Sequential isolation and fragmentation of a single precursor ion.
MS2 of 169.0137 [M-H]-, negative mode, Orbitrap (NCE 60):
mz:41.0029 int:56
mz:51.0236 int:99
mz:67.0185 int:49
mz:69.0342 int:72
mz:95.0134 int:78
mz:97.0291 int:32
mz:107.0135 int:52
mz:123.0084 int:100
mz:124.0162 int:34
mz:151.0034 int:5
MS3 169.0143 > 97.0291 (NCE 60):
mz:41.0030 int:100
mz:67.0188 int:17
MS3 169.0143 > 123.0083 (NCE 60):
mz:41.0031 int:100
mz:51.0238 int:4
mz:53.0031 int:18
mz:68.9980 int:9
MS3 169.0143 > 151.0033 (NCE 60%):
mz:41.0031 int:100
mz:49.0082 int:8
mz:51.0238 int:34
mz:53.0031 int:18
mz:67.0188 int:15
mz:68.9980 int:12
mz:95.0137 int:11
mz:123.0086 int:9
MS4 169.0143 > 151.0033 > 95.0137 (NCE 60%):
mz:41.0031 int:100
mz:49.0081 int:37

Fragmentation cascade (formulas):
C7H5O5- -(C2O3)-> C5H5O2-
C7H5O5- -(CH2O2)-> C6H3O3-
C7H5O5- -(H2O)-> C7H3O4- -(C2O2)-> C5H3O2-
1. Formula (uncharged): C7H6O5
2. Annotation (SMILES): O=C(O)c1ccc(O)c(O)c1O
3. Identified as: 2,3,4-TRIHYDROXYBENZOIC ACID
